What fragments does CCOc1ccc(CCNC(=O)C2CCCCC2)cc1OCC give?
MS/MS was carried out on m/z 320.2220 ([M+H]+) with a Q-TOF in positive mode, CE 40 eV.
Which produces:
| m/z | rel. int. | ion |
|---|---|---|
| 83.0861 | 292 | C6H11+ |
| 91.0549 | 216 | C7H7+ |
| 109.0654 | 32 | C7H9O+ |
| 119.0498 | 239 | C8H7O+ |
| 137.0603 | 999 | C8H9O2+ |
| 164.0839 | 29 | C10H12O2+ |
| 165.0916 | 800 | C10H13O2+ |
| 193.1233 | 211 | C12H17O2+ |
